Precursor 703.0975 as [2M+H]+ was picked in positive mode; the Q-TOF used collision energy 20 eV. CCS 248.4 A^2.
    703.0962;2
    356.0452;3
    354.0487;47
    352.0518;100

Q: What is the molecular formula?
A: C15H14ClN3O3S
